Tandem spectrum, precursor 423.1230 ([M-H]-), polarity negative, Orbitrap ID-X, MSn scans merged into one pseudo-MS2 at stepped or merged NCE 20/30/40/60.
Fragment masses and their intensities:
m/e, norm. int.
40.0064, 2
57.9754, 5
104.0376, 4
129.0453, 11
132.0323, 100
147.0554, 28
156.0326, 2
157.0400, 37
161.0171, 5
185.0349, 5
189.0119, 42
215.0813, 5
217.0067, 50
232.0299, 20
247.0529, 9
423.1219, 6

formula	C20H20N6O3S
smiles	n1nc(-c2nsc(Nc3ccccc3OC)n2)c(C)n1-c1cc(OC)cc(OC)c1
